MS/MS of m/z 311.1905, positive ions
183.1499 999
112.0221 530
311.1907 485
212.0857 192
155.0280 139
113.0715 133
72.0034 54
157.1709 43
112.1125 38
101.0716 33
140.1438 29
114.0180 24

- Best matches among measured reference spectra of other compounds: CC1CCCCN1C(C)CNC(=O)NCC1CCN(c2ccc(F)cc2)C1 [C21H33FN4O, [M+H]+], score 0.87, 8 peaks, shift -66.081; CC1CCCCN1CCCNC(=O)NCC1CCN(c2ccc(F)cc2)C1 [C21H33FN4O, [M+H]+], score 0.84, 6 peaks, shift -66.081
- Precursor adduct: [M+H]+
- Neutral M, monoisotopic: 310.1827
- Proposed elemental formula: C15H26N4OS
- Main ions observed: 212.0857 C9H14N3OS+, 183.1499 C10H19N2O+, 155.0280 C6H7N2OS+, 113.0715 C5H9N2O+, 112.0221 C5H6NS+
- Candidate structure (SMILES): Cc1csc(CNC(=O)NCCCN2CCCCC2C)n1
- MS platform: Bruker timsTOF Pro 2
- Collision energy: stepped 20/40/60 eV
- Collision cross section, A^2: 172.6
